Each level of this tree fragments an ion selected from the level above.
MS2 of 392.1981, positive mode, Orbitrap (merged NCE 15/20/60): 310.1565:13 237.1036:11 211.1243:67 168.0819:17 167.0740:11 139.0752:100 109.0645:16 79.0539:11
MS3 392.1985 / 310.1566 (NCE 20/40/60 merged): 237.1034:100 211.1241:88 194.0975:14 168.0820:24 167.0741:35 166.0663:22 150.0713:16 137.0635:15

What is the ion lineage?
C20H27FN3O4+, minus C5H6O gives C15H21FN3O3+
Q: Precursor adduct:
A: [M+H]+
Q: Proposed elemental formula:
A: C20H26FN3O4
Q: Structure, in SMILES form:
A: COCC(NC(=O)N1CCN(c2ccc(F)c(OC)c2)CC1)c1ccc(C)o1
